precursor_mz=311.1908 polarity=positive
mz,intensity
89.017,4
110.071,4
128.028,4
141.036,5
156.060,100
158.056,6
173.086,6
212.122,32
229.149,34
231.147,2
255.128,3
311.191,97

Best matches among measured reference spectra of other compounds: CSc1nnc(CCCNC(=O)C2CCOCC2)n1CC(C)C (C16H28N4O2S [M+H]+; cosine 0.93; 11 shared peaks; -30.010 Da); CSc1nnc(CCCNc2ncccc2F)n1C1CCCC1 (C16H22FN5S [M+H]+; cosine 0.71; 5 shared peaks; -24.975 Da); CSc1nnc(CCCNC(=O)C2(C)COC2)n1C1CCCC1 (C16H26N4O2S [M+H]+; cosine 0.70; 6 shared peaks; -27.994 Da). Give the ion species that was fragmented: [M+H]+. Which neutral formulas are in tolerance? C15H26N4OS (+2.6 ppm), C12H24F2N4O3 (+6.0 ppm), C15H23FN4O2 (+9.7 ppm); 21 CHNOPSFCl formulas within 10 ppm. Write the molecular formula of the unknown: C15H26N4OS. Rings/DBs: 5. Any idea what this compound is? N-{3-[4-(2-methylpropyl)-5-(methylsulfanyl)-4H-1,2,4-triazol-3-yl]propyl}cyclobutanecarboxamide. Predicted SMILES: CSc1nnc(CCCNC(=O)C2CCC2)n1CC(C)C. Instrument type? Bruker timsTOF Pro 2. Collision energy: 20/40/60 eV combined. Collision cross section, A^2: 178.5.
